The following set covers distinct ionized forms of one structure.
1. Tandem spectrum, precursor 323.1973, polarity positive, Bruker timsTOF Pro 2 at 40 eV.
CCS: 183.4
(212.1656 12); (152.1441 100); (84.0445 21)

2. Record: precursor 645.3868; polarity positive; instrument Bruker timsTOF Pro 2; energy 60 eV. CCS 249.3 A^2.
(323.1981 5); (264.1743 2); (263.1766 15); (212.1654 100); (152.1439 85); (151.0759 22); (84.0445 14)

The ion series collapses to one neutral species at 322.1900 from 323.1973 as [M+H]+; 322.1898 from 645.3868 as [2M+H]+.
Q: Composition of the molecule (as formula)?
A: C17H26N2O4
Q: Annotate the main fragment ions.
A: from the [2M+H]+ precursor, 263.1766 C15H23N2O2+, 212.1654 C12H22NO2+, 152.1439 C10H18N+, 151.0759 C9H11O2+, 84.0445 C4H6NO+
Q: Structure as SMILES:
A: N1(C(=O)C2CCC(=O)N2)CC(C2CCCCC2)CC1C(=O)OC
